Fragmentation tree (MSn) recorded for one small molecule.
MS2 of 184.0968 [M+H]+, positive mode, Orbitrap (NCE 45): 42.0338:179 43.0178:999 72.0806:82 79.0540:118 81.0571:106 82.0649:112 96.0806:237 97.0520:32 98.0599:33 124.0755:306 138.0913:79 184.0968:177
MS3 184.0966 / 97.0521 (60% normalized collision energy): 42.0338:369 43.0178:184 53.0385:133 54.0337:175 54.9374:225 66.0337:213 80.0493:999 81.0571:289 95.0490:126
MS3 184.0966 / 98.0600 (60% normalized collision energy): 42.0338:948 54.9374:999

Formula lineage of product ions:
C9H14NO3+, minus C4H7O2 gives C5H7NO+
C9H14NO3+, minus C4H6O2 gives C5H8NO+
Formula: C9H13NO3
Smiles: Cc1noc(C)c1C(C)(C)C(=O)O
Name: 2-(dimethyl-1,2-oxazol-4-yl)-2-methylpropanoic acid
